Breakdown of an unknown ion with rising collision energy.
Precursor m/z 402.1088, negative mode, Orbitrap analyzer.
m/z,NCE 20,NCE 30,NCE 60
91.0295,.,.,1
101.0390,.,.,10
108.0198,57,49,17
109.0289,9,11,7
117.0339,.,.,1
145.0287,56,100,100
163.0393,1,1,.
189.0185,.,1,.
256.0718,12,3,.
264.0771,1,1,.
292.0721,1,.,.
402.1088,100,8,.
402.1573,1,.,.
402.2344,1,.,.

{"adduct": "[M-H]-", "fragments": "256.0718 C13H10N3O3-; 109.0289 C6H5O2-; 108.0198 C4H2N3O-; 101.0390 C8H5-", "formula": "C22H17N3O5", "smiles": "O=C(Nc1cnn(CC2COc3ccccc3O2)c1)c1cc(=O)c2ccccc2o1"}
